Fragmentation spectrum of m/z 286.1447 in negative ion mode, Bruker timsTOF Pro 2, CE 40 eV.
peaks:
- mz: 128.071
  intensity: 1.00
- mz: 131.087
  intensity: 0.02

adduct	[M-H]-
neutral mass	287.1521
formula	C17H21NO3
fragments	128.071 C6H10NO2-
rdbe	8
smiles	CC1(C(=O)O)CCN(C(=O)CCC=Cc2ccccc2)C1
